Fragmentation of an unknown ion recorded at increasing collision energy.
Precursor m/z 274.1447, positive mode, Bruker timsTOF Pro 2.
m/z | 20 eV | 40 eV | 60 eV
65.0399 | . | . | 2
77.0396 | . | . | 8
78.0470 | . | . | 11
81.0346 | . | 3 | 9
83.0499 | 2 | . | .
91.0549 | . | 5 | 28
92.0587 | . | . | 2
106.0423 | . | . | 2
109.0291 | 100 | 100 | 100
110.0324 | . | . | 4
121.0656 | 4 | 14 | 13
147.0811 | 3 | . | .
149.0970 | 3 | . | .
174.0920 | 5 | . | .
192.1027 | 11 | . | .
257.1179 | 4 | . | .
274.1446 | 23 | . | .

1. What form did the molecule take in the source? [M+H]+
2. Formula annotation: C16H19NO3
3. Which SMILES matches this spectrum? COc1cccc(CCCNC(=O)c2occc2C)c1
